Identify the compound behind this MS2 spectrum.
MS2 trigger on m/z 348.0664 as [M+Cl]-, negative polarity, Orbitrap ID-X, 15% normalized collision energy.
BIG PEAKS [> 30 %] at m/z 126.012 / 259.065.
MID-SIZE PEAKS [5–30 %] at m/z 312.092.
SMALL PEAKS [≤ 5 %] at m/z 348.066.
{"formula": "C17H16ClN3O", "name": "1-benzyl-3-(4-chlorophenyl)-1-(2-cyanoethyl)urea", "smiles": "N#CCCN(Cc1ccccc1)C(=O)Nc1ccc(Cl)cc1"}
